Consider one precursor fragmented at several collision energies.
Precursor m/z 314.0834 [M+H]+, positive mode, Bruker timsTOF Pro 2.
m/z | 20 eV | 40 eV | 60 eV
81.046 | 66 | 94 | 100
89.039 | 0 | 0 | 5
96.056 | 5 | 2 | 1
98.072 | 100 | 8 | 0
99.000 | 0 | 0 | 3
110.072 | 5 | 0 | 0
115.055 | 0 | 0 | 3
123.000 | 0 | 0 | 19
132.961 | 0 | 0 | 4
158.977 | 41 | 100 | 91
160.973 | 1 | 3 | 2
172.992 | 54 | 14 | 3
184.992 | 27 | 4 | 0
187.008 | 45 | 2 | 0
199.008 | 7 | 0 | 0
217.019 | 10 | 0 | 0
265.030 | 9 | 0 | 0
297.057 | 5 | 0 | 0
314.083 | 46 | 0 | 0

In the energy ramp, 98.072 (C4H8N3+) starts as the base peak and 81.046 (C4H5N2+) ends as it.
Assign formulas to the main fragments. 217.019 C10H11Cl2O+, 187.008 C9H9Cl2+, 184.992 C9H7Cl2+, 172.992 C8H7Cl2+, 158.977 C7H5Cl2+, 123.000 C7H4Cl+, 98.072 C4H8N3+, 81.046 C4H5N2+. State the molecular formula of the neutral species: C14H17Cl2N3O. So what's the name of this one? [1-(3,4-dichlorophenyl)-3-methoxypropyl][(1H-pyrazol-3-yl)methyl]amine. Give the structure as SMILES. COCCC(NCc1cc[nH]n1)c1ccc(Cl)c(Cl)c1.
